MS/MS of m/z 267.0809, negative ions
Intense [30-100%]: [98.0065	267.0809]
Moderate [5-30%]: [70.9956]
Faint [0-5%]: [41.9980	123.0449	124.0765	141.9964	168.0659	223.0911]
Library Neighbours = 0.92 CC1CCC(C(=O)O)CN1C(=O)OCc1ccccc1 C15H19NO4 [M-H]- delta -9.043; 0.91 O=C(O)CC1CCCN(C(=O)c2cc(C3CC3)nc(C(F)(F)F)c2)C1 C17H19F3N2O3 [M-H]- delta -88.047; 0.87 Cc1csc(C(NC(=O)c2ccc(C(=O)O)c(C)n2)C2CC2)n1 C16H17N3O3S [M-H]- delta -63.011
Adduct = [M-H]-
Formula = C12H16N2O3S
Fragments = 223.0911 C11H15N2OS-; 98.0065 C4H4NS-
Neutral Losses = CO2 (carbon dioxide) to 223.0911
Groups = carboxylic acid, amide, piperidine, thiazole
Smiles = Cc1ncsc1C(=O)N1CCC(CC(=O)O)CC1
Instrument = Orbitrap ID-X
Collision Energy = 20% (normalized)
